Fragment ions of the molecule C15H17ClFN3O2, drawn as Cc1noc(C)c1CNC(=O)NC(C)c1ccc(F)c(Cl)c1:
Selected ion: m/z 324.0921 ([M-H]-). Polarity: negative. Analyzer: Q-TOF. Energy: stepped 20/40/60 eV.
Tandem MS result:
96.0446 (75), 120.0440 (32), 123.0549 (74), 144.0447 (42), 151.0497 (55), 215.0392 (999), 324.0904 (156)
CCS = 176.9
